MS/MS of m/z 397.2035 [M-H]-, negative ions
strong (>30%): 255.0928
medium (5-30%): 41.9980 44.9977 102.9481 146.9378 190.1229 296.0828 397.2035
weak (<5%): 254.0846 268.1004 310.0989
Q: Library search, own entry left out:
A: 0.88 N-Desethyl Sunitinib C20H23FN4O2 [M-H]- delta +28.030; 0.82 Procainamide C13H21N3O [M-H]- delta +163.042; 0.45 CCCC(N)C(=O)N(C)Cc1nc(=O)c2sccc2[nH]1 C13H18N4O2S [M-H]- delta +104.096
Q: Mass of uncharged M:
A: 398.2118
Q: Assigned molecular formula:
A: C22H27FN4O2
Q: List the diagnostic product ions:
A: 41.9980 = cyanate
Q: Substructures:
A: amide; lactam; tertiary amine; benzene ring; aryl fluoride
Q: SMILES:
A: CCN(CC)CCNC(=O)c1c(C)[nH]c(C=C2C(=O)Nc3ccc(F)cc32)c1C
Q: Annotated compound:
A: Sunitinib
Q: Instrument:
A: Orbitrap ID-X
Q: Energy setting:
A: NCE 45
